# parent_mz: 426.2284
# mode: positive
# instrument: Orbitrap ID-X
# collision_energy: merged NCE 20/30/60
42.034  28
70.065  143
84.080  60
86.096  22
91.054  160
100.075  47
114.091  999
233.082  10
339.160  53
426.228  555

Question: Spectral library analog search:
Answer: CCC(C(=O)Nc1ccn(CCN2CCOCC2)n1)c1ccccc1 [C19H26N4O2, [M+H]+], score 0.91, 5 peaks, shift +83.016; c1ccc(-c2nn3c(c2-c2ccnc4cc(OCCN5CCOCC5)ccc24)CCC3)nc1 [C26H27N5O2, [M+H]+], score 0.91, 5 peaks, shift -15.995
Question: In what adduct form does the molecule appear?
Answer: [M+H]+
Question: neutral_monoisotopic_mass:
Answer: 425.2216
Question: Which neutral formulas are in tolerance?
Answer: C16H33F2N7S2 (+1.0 ppm), C26H27N5O (-1.0 ppm), C19H33F2NO7 (-3.3 ppm), C17H36ClN5O3S (-3.8 ppm); 36 CHNOPSFCl formulas within 5 ppm
Question: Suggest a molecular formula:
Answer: C26H27N5O
Question: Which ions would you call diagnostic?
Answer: 100.075 = methylene-morpholinium; 91.054 = benzyl/tropylium
Question: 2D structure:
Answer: Cc1c(Cc2ccccc2)c(NCCN2CCOCC2)n2c(nc3ccccc32)c1C#N
